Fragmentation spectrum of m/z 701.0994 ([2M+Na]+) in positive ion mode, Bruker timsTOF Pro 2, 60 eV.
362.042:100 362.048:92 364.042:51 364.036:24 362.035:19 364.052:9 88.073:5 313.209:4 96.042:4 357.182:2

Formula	C12H18ClNO6S
Fragments	96.042 C3H7NNaO+
Smiles	COc1cc(S(=O)(=O)N(CCO)CCO)c(OC)cc1Cl
